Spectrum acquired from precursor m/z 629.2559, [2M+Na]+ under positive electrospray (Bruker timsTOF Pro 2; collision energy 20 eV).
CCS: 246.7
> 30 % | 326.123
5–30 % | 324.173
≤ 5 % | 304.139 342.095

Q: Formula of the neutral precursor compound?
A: C14H17N5O3
